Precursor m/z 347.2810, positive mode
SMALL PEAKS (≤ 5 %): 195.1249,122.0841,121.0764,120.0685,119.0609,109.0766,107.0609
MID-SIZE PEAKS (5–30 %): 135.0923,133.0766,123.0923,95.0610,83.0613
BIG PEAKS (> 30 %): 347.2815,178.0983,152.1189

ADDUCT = [M+H]+
FORMULA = C20H34N4O
FRAGMENTS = 178.0983 C9H12N3O+; 152.1189 C8H14N3+; 123.0923 C7H11N2+
SMILES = Cn1ccnc1C1CCN(C(=O)NC2CCCC(C(C)(C)C)CC2)C1
INSTRUMENT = Bruker timsTOF Pro 2
COLLISION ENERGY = stepped 20/40/60 eV
CCS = 195.1
